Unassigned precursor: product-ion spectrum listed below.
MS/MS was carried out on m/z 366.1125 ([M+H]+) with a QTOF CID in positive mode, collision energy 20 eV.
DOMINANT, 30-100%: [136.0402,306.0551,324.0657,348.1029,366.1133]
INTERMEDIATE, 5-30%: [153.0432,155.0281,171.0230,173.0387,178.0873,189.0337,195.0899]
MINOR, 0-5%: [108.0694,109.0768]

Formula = C16H19N3O5S
Smiles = CC(C)Oc1ccc(C(=O)O)cc1NS(=O)(=O)c1cnc2n1CCC2
